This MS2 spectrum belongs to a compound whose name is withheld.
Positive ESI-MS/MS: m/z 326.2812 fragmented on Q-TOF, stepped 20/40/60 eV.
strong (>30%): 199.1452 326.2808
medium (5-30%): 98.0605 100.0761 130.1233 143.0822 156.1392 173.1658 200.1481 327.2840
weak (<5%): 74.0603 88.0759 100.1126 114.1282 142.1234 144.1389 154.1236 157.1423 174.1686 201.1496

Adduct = [M+H]+
Precursor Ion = C18H36N3O2+
Diagnostic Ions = 100.0761 = methylene-morpholinium
Formula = C18H35N3O2
Rdbe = 3
Smiles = CC(C)CN1CCOC(CNC(=O)NCCC2CCCCC2)C1
Name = 1-(2-cyclohexylethyl)-3-{[4-(2-methylpropyl)morpholin-2-yl]methyl}urea
